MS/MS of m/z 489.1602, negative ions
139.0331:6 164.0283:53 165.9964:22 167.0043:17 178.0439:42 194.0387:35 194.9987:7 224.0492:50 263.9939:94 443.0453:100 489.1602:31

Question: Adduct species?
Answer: [M+Cl]-
Question: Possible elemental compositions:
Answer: C22H32Cl2N4O2 (+1.2 ppm), C24H32ClFO5 (-3.2 ppm), C21H36Cl2O6 (+4.2 ppm); 103 CHNOPSFCl formulas within 5 ppm
Question: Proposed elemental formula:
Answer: C24H32ClFO5
Question: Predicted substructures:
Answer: ketone; alcohol; steroid-type tetracycle
Question: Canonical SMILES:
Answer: CC1(C)OC2CC3C4CCC5=CC(=O)CCC5(C)C4(F)C(O)CC3(C)C2(C(=O)CCl)O1
Question: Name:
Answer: halcinonide
Question: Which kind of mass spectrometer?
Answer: Orbitrap ID-X
Question: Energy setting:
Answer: NCE 20/30/60 merged
